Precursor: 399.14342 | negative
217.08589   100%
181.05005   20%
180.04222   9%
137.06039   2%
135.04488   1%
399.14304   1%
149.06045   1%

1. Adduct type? [M-H]-
2. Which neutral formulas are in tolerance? C17H33ClO4S2 (-0.5 ppm), C12H26Cl2N8O3 (+0.5 ppm), C22H24O7 (-3.8 ppm), C9H22F5N8O2P (-4.1 ppm), C13H26F2N6O2S2 (-4.9 ppm); 67 CHNOPSFCl formulas within 5 ppm
3. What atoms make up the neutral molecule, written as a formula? C22H24O7
4. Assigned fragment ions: 217.08589 C13H13O3-, 181.05005 C9H9O4-, 180.04222 C9H8O4-
5. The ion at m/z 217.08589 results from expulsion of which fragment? C9H10O4
6. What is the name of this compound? Kasanosin C
7. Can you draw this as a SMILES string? CC=CC1=CC2=C(CO1)C(=O)C(C)(OC(=O)c1c(C)cc(O)cc1OC)C(O)C2
8. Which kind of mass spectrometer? Orbitrap ID-X
9. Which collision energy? NCE 15
